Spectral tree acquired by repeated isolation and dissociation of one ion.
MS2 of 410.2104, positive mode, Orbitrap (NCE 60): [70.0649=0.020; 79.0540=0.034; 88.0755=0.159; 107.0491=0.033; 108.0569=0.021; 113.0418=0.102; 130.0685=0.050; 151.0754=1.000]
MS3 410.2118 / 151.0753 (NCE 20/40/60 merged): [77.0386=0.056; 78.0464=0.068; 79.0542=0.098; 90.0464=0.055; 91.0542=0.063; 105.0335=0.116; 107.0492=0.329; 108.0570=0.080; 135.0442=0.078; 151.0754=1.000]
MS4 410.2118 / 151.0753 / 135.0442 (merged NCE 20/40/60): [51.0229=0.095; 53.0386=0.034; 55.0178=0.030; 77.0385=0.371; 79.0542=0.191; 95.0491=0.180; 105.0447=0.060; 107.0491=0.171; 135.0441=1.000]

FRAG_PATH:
C20H32N3O4S+, minus C11H21N3O2S gives C9H11O2+, minus CH4 gives C8H7O2+
{"adduct": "[M+H]+", "formula": "C20H31N3O4S", "smiles": "O=C(NCc1ccc(OC)c(OC)c1)NCC1(N2CCOCC2)CCSCC1"}
